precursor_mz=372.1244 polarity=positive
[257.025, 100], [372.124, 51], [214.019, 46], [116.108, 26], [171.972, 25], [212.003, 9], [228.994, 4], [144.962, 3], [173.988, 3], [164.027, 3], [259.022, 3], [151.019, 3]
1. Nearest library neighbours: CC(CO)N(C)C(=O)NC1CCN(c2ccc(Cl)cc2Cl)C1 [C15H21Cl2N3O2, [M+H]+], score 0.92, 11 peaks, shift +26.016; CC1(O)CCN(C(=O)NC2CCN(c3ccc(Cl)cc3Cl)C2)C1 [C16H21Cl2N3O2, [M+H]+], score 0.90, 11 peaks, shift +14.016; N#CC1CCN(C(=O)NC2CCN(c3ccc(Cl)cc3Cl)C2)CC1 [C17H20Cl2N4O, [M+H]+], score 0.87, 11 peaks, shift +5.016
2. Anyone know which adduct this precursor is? [M+H]+
3. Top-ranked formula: C17H23Cl2N3O2
4. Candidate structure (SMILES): C1CN(c2ccc(Cl)cc2Cl)CC1NC(=O)N1CC(C(C)(C)O)C1
5. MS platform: Bruker timsTOF Pro 2
6. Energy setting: stepped 20/40/60 eV
7. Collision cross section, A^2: 189.4
